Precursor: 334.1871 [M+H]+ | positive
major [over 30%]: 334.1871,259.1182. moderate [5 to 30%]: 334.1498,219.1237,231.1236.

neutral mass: 333.1801
candidate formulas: C14H25F2N5S (-0.1 ppm), C16H23N5O3 (-0.8 ppm), C12H27F3N3O2P (+1.6 ppm), C8H25ClFN9O2 (-1.7 ppm), C11H26F3N5OS (-3.6 ppm); 13 CHNOPSFCl formulas within 5 ppm
formula: C16H23N5O3
name: 2-(2-(3,5-dimethyl-1H-pyrazol-1-yl)-4-ethyl-6-oxopyrimidin-1(6H)-yl)-N-(2-methoxyethyl)acetamide
smiles: CCc1cc(=O)n(CC(=O)NCCOC)c(-n2nc(C)cc2C)n1
instrument: Orbitrap ID-X
collision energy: NCE 20%
